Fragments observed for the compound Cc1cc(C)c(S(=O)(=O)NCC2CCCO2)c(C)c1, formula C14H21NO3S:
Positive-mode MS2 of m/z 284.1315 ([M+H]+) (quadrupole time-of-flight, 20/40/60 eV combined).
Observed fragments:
84.0809	100
108.0447	16
123.0682	14
119.0860	13
284.1325	10
91.0545	7
67.0544	5
80.0499	3
CCS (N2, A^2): 165.7
